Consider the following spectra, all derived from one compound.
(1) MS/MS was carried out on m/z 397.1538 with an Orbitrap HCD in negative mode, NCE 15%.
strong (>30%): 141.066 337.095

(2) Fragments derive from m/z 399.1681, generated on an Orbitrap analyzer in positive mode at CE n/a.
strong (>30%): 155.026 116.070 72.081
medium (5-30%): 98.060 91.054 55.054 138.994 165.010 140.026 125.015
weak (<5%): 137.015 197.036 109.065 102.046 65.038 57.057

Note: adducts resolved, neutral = 398.1611 from 397.1538 as [M-H]-, 398.1608 from 399.1681 as [M+H]+.
{"formula": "C19H27ClN2O5", "fragments": "from the [M-H]- precursor, 337.095 C16H18ClN2O4-, 141.066 C6H9N2O2-", "class": "Peptidomimetics / Hybrid peptides", "name": "(S,S)-Valifenalate", "smiles": "COC(=O)CC(NC(=O)C(NC(=O)OC(C)C)C(C)C)c1ccc(Cl)cc1"}
